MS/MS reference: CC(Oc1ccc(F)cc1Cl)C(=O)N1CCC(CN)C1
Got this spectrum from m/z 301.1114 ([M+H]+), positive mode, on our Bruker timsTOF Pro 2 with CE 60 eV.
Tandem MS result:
strong (>30%): 82.066 [C5H8N+]
medium (5-30%): 68.051 [C4H6N+] 84.082 [C5H10N+] 89.040 96.082 [C6H10N+] 108.985 109.046 [C7H6F+] 126.092 [C7H12NO+] 128.991 [C6H3ClF+] 138.048
weak (<5%): 67.043 [C4H5N+]
CCS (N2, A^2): 165.4
